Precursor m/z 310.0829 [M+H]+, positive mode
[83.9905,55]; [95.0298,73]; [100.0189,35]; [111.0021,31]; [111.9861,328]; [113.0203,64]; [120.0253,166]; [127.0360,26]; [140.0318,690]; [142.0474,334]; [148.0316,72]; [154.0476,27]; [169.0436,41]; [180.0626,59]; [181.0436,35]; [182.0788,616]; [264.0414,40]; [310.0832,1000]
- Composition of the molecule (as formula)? C14H13F2N3OS
- Note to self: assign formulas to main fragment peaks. 182.0788 C10H10F2N+, 142.0474 C7H6F2N+, 140.0318 C7H4F2N+, 113.0203 C6H3F2+, 111.9861 C4H2NOS+
- Structural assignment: C(=O)(NC1CCN(c2c(F)cccc2F)C1)c1cscn1
- Instrument: Bruker timsTOF Pro 2
- CE: 20/40/60 eV combined
- Collision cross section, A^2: 162.6
